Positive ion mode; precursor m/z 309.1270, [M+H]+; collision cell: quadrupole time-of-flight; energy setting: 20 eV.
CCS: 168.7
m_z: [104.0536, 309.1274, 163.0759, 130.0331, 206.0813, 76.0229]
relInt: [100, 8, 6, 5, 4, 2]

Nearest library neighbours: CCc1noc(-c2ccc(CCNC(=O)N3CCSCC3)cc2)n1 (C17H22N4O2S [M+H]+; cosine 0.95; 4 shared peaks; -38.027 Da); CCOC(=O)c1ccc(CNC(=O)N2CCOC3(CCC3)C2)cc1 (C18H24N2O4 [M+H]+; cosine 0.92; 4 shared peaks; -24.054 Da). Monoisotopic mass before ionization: 308.1195. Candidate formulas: C15H20N2O3S (+0.8 ppm), C13H25O4PS (-4.5 ppm), C17H21ClO3 (+5.8 ppm), C15H17FN2O4 (+8.1 ppm), C13H19F3N2OS (+8.8 ppm); 42 CHNOPSFCl formulas within 10 ppm. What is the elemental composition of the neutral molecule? C15H20N2O3S. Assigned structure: O=C(NCCc1ccc2c(c1)OCCO2)N1CCSCC1.
